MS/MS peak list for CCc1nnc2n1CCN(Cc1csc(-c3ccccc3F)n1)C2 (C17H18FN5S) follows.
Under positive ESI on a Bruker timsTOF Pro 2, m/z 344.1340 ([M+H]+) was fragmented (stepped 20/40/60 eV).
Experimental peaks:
344.1349 100 C17H19FN5S+
152.1065 31 C7H12N4+
192.0283 30 C10H7FNS+
151.0987 10 C7H11N4+
137.0833 7 C6H9N4+
122.0411 6
124.0878 5 C6H10N3+
70.9969 3
Collision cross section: 169.9
